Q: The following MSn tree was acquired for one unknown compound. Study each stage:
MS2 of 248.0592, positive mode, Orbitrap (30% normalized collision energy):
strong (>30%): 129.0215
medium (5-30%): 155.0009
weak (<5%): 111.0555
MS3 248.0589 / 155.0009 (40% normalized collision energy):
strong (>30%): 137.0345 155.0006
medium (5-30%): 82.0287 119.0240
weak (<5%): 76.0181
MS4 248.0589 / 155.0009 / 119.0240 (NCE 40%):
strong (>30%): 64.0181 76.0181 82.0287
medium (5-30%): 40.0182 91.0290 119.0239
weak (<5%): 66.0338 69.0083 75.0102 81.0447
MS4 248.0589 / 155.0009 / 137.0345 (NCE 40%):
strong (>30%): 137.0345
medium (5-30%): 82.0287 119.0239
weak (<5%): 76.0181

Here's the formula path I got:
C12H11ClN3O+, minus C6H7N gives C6H4ClN2O+, minus ClH gives C6H3N2O+
Ion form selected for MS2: [M+H]+
So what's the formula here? C12H10ClN3O
Molecule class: Organoheterocyclic compounds > Pyridines and derivatives > Halopyridines
Any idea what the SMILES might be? O=C(Nc1ccccc1)Nc1ccnc(Cl)c1
Identify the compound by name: Forchlorfenuron
